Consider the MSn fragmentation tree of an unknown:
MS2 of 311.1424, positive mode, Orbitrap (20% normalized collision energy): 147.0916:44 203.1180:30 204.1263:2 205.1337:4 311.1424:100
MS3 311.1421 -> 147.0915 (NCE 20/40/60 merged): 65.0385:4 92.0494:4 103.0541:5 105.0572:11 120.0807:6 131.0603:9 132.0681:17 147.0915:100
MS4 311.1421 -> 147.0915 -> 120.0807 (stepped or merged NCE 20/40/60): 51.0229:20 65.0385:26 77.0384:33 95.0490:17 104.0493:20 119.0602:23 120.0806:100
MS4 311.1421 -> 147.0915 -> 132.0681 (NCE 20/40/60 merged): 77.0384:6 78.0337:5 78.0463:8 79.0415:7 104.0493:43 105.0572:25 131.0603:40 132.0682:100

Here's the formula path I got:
C15H23N2O3S+ -(C6H12O3S)-> C9H11N2+ -(CHN)-> C8H10N+
C15H23N2O3S+ -(C6H12O3S)-> C9H11N2+ -(CH3)-> C8H8N2+
Q: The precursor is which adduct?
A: [M+H]+
Q: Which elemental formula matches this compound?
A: C15H22N2O3S
Q: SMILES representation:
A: CCC(=O)N1CCCc2cc(NS(=O)(=O)C(C)C)ccc21
